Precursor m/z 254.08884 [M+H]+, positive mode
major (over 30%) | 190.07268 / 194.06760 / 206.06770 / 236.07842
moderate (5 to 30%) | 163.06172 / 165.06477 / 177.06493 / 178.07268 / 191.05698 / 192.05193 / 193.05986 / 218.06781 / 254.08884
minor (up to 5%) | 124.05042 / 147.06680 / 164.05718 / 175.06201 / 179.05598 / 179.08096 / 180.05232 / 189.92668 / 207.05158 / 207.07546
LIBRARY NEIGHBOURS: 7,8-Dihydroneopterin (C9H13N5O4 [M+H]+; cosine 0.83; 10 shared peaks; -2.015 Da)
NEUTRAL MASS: 253.0811
CANDIDATE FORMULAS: C9H17ClFN3S (0.0 ppm), C9H11N5O4 (+1.8 ppm), C7H13F2N5OS (+2.7 ppm), C9H19NO3S2 (+3.7 ppm), C12H10F3N3 (-4.4 ppm); 7 CHNOPSFCl formulas within 5 ppm
FORMULA: C9H11N5O4
PRECURSOR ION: C9H12N5O4+
CLASS: Organoheterocyclic compounds > Pteridines and derivatives > Pterins and derivatives
SMILES: n1cc(C(O)C(O)CO)nc2c(=O)nc(N)[nH]c12
NAME: neopterin
INSTRUMENT: Orbitrap ID-X
COLLISION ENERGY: NCE 30%
